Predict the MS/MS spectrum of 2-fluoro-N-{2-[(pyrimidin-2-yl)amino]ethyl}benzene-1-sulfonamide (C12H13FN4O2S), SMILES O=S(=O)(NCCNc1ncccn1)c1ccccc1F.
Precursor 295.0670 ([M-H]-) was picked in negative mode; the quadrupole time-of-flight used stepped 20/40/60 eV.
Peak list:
# Ion m/z  Abund
75.0238  5
77.9632  18
94.0408  59
140.9976  9
153.9939  7
174.0024  86
194.0398  4
211.0998  5
275.0614  100
295.0686  82
